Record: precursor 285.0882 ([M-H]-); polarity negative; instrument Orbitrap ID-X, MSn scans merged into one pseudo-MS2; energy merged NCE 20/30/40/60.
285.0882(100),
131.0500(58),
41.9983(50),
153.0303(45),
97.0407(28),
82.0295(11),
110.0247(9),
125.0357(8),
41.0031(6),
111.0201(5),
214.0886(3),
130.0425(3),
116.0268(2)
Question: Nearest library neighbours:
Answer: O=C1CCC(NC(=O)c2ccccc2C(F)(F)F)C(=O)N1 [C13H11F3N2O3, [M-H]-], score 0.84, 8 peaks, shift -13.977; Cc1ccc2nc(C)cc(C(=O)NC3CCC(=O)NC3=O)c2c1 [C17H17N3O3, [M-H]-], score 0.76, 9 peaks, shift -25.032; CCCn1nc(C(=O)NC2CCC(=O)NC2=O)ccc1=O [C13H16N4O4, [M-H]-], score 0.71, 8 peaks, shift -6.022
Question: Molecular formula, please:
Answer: C15H14N2O4
Question: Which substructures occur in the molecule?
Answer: amide, imide, benzene ring, furan
Question: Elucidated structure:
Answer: Cc1ccc2oc(C(=O)NC3CCC(=O)NC3=O)cc2c1
